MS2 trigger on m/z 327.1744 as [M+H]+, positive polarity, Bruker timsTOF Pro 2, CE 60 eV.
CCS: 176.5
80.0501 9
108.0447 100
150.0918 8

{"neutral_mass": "326.1664", "candidate_formulas": "C24H22O (+0.2 ppm), C16H26N2O3S (+2.2 ppm), C15H28ClFO4 (+3.4 ppm), C15H31ClO3S (-3.4 ppm), C16H29ClF2S (+7.6 ppm); 37 CHNOPSFCl formulas within 10 ppm", "formula": "C16H26N2O3S", "fragments": "150.0918 C9H12NO+; 108.0447 C6H6NO+; 80.0501 C5H6N+", "groups": "amide; sulfone", "name": "N-[(1R,2R)-2-methanesulfonylcyclohexyl]-2-methyl-1-(propan-2-yl)-1H-pyrrole-3-carboxamide", "smiles": "Cc1c(C(=O)NC2CCCCC2S(C)(=O)=O)ccn1C(C)C"}
